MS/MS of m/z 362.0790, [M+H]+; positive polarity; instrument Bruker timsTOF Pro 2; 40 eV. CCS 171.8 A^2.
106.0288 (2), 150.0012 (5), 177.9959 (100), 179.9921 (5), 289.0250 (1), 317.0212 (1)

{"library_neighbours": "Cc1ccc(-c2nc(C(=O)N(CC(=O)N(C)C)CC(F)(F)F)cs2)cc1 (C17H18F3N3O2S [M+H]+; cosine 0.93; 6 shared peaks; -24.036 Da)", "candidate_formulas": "C22H10F3NO (+0.8 ppm), C9H17F5NO6P (+1.0 ppm), C14H14F3N3O3S (+2.6 ppm), C15H20ClNO5S (-9.3 ppm); 122 CHNOPSFCl formulas within 10 ppm", "formula": "C14H14F3N3O3S", "smiles": "CN(C)C(=O)CN(CC(F)(F)F)C(=O)c1csc(-c2ccoc2)n1"}
